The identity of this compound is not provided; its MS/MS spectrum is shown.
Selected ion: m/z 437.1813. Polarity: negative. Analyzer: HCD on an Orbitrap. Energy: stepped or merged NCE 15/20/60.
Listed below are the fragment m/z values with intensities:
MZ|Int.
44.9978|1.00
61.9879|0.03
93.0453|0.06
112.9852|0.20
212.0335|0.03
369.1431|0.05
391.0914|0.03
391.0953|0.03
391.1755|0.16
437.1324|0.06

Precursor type [M+HCOO]-; M(neutral) = 437.1813 - 44.9982 = 392.1831 Da.
How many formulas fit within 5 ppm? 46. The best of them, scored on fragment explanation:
C15H29FN6OS2 +0.7 ppm, 96%
C17H24F4N4O2 -1.1 ppm, 93%
C20H23F3N4O +1.8 ppm, 96%
C10H21F5N10O +2.8 ppm, 94%
C18H28N6S2 +3.6 ppm, 94%
Result: C20H23F3N4O (+1.8 ppm, RDBE 10). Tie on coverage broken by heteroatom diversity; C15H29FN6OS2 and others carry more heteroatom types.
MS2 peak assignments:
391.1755 C20H22F3N4O-, loss of formic acid from the adduct (CH2O2)
212.0335 C10H5F3NO-, loss of C11H19N3O2
93.0453 C5H5N2-, loss of C16H19F3N2O3
Note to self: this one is O=C(c1ccc(C(F)(F)F)cc1N1CCCC1)N1CCC(c2cn[nH]c2)CC1, C20H23F3N4O.
